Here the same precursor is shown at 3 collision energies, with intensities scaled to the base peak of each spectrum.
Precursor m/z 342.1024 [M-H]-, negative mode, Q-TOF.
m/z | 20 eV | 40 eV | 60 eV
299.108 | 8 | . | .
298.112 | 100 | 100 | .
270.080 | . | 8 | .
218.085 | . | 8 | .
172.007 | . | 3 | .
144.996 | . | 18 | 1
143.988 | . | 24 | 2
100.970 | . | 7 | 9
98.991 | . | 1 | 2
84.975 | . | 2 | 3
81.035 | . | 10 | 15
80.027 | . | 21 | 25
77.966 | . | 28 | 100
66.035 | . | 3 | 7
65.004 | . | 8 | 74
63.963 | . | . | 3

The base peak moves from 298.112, C14H20NO4S-, at the lowest energy to 77.966, NO2S-, at the highest.
Fragments: 298.112 C14H20NO4S-; 144.996 C5H5O3S-; 143.988 C5H4O3S-; 81.035 C5H5O-; 80.027 C5H4O-; 77.966 NO2S-; 65.004 C4HO-
Formula: C15H21NO6S
Smiles: COCC1(C2CCC2)CN(S(=O)(=O)c2cc(C(=O)O)oc2C)C1
